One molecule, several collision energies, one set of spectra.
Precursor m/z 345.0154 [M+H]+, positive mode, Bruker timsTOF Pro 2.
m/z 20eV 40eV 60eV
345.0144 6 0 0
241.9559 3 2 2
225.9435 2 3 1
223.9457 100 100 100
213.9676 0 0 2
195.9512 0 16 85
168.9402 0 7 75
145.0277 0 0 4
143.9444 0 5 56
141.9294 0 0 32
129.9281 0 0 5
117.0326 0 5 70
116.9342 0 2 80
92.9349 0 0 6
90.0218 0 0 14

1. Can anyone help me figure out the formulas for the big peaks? 223.9457 C7H3BrN3O+
2. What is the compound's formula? C12H11BrF2N4O
3. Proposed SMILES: O=C(c1cc2ncc(Br)cn2n1)N(CC(F)F)C1CC1
